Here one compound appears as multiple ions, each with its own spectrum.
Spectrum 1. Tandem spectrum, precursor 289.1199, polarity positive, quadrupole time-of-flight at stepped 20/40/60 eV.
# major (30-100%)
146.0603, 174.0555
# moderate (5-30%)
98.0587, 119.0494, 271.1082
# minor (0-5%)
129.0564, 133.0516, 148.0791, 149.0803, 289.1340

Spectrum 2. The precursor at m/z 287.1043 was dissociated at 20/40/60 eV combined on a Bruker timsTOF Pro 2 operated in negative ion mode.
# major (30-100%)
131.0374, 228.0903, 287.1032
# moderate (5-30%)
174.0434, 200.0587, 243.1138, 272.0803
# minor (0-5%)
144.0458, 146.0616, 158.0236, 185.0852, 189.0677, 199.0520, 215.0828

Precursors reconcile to 288.1126 from 289.1199 as [M+H]+; 288.1116 from 287.1043 as [M-H]-.
Identify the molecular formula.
C15H16N2O4
Can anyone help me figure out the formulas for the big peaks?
from the [M-H]- precursor, 272.0803 C14H12N2O4-; 243.1138 C14H15N2O2-; 228.0903 C13H12N2O2-; 174.0434 C9H6N2O2-; 131.0374 C8H5NO-
What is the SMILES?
C1(NC(=O)c2cc3cc(OC)ccc3[nH]2)CC(C(=O)O)C1
